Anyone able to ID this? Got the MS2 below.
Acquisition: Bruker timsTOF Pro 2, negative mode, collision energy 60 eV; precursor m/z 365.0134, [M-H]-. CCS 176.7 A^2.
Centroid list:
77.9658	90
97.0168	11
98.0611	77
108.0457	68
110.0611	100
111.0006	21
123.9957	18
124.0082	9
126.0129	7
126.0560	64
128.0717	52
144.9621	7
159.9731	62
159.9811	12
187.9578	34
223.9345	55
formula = C13H16Cl2N2O4S
smiles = NC(=O)C1(CNS(=O)(=O)c2ccc(Cl)cc2Cl)CCOCC1
